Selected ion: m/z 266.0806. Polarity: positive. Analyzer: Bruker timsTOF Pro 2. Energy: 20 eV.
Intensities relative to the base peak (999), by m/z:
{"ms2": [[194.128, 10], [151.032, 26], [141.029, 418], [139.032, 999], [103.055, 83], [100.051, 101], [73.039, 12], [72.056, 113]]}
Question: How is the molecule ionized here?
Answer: [M+H]+
Question: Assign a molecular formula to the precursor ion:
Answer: C11H13ClN5O+
Question: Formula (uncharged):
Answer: C11H12ClN5O
Question: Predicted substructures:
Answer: amide, benzene ring, aryl chloride
Question: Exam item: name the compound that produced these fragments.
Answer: N-[1-(3-chlorophenyl)ethyl]-2-(1H-1,2,3,4-tetrazol-1-yl)acetamide
Question: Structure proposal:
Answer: C(C)(NC(=O)Cn1cnnn1)c1cccc(Cl)c1
